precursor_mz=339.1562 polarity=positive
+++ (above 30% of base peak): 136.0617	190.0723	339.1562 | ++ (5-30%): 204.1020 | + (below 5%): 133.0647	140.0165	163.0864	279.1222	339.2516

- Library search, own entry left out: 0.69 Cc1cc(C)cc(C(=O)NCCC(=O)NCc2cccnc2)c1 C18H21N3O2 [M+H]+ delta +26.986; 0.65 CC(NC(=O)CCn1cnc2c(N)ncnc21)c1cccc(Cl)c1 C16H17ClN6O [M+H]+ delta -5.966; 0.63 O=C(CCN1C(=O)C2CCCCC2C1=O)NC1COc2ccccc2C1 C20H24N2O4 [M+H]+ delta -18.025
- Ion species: [M+H]+
- Formulas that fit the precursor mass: C17H18N6O2 (-0.6 ppm), C15H27ClO6 (-2.0 ppm), C16H22N2O6 (+3.4 ppm); 27 CHNOPSFCl formulas within 5 ppm
- Anyone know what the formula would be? C17H18N6O2
- Structural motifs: amide, benzene ring, imidazole, pyrimidine
- Compound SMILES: Nc1ncnc2c1ncn2CCC(=O)NC1COc2ccccc2C1
- Assigned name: 3-(6-amino-9H-purin-9-yl)-N-(3,4-dihydro-2H-1-benzopyran-3-yl)propanamide
- MS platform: Orbitrap ID-X
- CE: 20% (normalized)
